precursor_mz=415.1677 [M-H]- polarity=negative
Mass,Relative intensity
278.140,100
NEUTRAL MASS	416.1748
FORMULA	C22H25FN2O5
FRAGMENTS	278.140 C15H20NO4-
SMILES	COc1ccc(C(=O)NC2CCCC(OC(=O)Nc3ccc(F)cc3)C2)c(OC)c1
INSTRUMENT	Orbitrap ID-X
COLLISION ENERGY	20% (normalized)
